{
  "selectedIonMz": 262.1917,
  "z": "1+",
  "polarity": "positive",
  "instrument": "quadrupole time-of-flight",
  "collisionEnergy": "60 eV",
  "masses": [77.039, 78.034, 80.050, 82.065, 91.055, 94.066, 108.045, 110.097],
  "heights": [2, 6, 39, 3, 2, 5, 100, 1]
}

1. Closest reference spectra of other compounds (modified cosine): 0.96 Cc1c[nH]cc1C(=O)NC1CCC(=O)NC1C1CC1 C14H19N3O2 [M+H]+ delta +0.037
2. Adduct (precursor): [M+H]+
3. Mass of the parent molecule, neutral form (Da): 261.1841
4. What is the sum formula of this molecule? C15H23N3O
5. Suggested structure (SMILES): CN(C)C1CC(NC(=O)c2cccn2C)C12CCC2
